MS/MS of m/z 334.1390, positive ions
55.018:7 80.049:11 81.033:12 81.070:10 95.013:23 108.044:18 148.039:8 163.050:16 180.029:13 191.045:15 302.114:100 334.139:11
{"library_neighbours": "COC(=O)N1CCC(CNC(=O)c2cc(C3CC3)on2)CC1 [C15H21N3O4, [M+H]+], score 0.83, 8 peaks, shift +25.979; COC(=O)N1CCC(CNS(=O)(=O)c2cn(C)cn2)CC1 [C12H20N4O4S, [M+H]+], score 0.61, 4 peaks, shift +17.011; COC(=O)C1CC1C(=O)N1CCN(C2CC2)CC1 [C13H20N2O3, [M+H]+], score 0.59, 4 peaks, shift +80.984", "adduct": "[M+H]+", "neutral_mass": "333.1325", "formula": "C16H19N3O5", "smiles": "COC(=O)N1CCC(CNC(=O)c2cc(-c3ccco3)on2)CC1", "instrument": "Orbitrap ID-X, MSn scans merged into one pseudo-MS2", "collision_energy": "NCE 15/20/40/60 merged"}
